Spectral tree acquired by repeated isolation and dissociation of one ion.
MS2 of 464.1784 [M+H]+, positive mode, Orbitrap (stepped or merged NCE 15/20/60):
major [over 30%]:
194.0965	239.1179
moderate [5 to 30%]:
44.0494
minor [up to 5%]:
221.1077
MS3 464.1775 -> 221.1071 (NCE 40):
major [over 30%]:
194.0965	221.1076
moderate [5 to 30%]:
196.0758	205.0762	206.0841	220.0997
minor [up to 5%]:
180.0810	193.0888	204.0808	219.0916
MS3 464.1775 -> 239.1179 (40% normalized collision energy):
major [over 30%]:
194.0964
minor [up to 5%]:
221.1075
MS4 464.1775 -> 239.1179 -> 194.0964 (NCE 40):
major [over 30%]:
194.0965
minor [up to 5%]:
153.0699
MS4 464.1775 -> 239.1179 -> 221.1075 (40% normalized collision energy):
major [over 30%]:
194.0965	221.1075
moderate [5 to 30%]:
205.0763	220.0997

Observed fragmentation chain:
C26H24F2N3O3+ -(C11H11F2NO3)-> C15H13N2+
C26H24F2N3O3+ -(C11H9F2NO2)-> C15H15N2O+ -(CH3NO)-> C14H12N+
C26H24F2N3O3+ -(C11H9F2NO2)-> C15H15N2O+ -(H2O)-> C15H13N2+
Formula	C26H23F2N3O3
Class	Amino acids, peptides, and analogues
Smiles	CC(NC(=O)Cc1cc(F)cc(F)c1)C(=O)NC1C(=O)N(C)c2ccccc2-c2ccccc21
